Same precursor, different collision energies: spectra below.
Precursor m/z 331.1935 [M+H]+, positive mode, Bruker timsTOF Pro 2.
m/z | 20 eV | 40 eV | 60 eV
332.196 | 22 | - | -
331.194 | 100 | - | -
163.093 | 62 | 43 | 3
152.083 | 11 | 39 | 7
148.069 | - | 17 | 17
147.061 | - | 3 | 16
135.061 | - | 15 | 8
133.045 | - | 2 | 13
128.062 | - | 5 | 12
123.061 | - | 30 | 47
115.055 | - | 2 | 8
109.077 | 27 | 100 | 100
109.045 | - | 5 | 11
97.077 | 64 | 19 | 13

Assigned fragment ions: 163.093 C11H12F+, 152.083 C7H10N3O+, 148.069 C10H9F+, 147.061 C10H8F+, 135.061 C9H8F+, 133.045 C9H6F+, 123.061 C8H8F+, 109.045 C7H6F+. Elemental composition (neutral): C18H23FN4O. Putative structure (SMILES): Cc1cc(C(NC(=O)NCc2cnn(C)c2C)C2CC2)ccc1F. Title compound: 1-[cyclopropyl(4-fluoro-3-methylphenyl)methyl]-3-[(1,5-dimethyl-1H-pyrazol-4-yl)methyl]urea.
